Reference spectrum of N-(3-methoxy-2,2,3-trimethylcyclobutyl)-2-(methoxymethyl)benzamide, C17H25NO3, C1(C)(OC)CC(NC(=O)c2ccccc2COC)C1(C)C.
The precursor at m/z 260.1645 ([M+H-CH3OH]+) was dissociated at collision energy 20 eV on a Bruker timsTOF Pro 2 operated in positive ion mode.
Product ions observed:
Small (below 5%): 67.055 [C5H7+] / 132.044 [C8H6NO+] / 149.060 [C9H9O2+]
Large (above 30% of base peak): 95.086 [C7H11+] / 127.112 [C8H15O+] / 134.060 [C8H8NO+] / 260.165 [C16H22NO2+]
CCS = 164.1
